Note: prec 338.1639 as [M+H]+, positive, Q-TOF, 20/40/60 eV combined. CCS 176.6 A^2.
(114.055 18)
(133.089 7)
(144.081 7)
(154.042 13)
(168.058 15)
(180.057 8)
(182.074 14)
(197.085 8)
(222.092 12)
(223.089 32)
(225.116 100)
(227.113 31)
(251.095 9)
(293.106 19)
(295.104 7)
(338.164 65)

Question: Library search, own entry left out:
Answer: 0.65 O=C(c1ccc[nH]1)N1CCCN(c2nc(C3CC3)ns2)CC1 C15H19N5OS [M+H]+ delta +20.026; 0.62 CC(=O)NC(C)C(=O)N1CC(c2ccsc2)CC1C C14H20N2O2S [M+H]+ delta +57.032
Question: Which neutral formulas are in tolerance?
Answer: C17H24ClN3O2 (+2.7 ppm), C14H24FNO7 (+8.7 ppm), C14H25ClF5N (-8.7 ppm); 38 CHNOPSFCl formulas within 10 ppm
Question: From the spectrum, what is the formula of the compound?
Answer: C17H24ClN3O2
Question: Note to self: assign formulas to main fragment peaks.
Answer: 293.106 C15H18ClN2O2+, 225.116 C12H18ClN2+, 114.055 C5H8NO2+
Question: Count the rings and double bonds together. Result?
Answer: 7
Question: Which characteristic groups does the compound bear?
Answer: amide, aniline nitrogen, benzene ring, aryl chloride
Question: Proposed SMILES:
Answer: CCNC(=O)CC(=O)N1CCCN(c2cccc(Cl)c2C)CC1
